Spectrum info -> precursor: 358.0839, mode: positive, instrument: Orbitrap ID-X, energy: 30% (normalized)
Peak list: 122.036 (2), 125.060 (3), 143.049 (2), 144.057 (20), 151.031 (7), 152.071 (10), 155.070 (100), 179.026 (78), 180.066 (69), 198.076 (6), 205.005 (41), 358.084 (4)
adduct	[M+H]+
neutral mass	357.0768
precursor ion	C19H17ClNO4+
fragments	205.005 C11H6ClO2+, 180.066 C9H10NO3+, 179.026 C10H8ClO+
formula	C19H16ClNO4
rdbe	12
class	Benzene and substituted derivatives / Anilides
groups	amide; methoxy; benzene ring; furan; aryl chloride
smiles	COc1cc(NC(=O)c2ccc(-c3ccc(Cl)cc3)o2)cc(OC)c1
